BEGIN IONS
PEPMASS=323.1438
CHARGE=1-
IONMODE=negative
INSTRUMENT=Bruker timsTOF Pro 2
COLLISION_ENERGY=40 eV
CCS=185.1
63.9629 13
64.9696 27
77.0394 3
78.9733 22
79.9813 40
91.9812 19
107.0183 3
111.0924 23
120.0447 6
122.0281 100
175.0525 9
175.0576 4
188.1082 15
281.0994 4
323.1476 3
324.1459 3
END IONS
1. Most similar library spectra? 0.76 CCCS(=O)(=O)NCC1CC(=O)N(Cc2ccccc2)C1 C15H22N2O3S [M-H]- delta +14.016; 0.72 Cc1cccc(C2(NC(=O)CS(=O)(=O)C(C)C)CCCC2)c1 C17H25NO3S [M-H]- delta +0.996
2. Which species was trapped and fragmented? [M-H]-
3. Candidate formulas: C16H24N2O3S (+1.0 ppm), C13H23ClF2N4O (-5.5 ppm), C15H27Cl2FN2 (-7.6 ppm), C18H22F2O3 (-8.1 ppm), C12H26ClN4O2P (+8.9 ppm); 39 CHNOPSFCl formulas within 10 ppm
4. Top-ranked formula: C16H24N2O3S
5. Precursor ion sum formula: C16H23N2O3S-
6. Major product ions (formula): 122.0281 C3H8NO2S-; 111.0924 C6H11N2-; 79.9813 H2NO2S-; 78.9733 HNO2S-; 64.9696 HO2S-
7. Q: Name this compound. N-[(1-benzoylpiperidin-4-yl)methyl]propane-1-sulfonamide
8. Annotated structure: CCCS(=O)(=O)NCC1CCN(C(=O)c2ccccc2)CC1
